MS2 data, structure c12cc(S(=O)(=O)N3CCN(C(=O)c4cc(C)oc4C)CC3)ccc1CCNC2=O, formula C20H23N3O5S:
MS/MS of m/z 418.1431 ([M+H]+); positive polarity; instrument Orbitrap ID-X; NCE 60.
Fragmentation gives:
strong (>30%): 123.044 [C7H7O2+]
medium (5-30%): 81.033 [C5H5O+] 53.038 [C4H5+]
weak (<5%): 43.018 [C2H3O+]
